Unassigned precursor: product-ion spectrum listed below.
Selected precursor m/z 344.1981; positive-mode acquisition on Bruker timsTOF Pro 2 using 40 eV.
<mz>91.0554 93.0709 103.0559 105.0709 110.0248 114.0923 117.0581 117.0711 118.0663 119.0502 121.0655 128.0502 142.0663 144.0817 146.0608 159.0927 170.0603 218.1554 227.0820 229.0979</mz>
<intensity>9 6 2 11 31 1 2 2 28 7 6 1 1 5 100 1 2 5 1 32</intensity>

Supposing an [M+H]+ ion, M works out to 344.1981 - 1.0073 = 343.1908 Da.
39 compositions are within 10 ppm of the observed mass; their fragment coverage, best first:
C19H25N3O3 +3.6 ppm, 100%
C13H26N7O2P +6.6 ppm, 99%
C12H22FN9O2 +8.1 ppm, 99%
C14H23F2N7O -7.0 ppm, 86%
Result: C19H25N3O3 (+3.6 ppm, RDBE 9). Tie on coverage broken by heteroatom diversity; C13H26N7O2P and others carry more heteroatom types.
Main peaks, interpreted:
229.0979 C13H13N2O2+, loss of C6H13NO
146.0608 C9H8NO+, loss of C10H18N2O2
118.0663 C8H8N+, loss of C11H18N2O3
110.0248 C5H4NO2+, loss of C14H22N2O
105.0709 C8H9+, loss of C11H17N3O3
Correct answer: Cc1cc(C(=O)NCc2ccccc2CN2CC(C)OC(C)C2)no1 with formula C19H25N3O3
